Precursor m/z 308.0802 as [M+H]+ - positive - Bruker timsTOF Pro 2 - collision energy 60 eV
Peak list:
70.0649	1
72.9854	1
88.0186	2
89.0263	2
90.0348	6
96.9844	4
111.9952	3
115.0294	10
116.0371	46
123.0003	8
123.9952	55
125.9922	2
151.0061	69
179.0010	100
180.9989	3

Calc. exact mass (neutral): 307.0724. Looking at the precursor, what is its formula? C14H15ClN3O3+. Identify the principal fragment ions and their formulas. 179.0010 C8H4ClN2O+, 151.0061 C7H4ClN2+, 116.0371 C7H4N2+, 115.0294 C7H3N2+, 90.0348 C6H4N+. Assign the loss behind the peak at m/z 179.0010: C6H11NO2. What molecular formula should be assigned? C14H14ClN3O3. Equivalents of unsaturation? 9. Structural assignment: O=C(O)CC1CCCN1C(=O)c1cnn2cccc(Cl)c12.
